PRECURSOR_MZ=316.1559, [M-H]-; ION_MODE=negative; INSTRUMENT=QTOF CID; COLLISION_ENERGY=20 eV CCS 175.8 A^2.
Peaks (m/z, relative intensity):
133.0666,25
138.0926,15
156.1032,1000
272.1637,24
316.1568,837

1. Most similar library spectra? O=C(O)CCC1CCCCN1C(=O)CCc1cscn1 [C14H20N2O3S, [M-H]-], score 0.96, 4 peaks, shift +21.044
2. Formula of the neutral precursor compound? C18H23NO4
3. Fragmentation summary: 156.1032 C8H14NO2-
4. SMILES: O=C(O)CCC1CCCCN1C(=O)C1OCCc2ccccc21
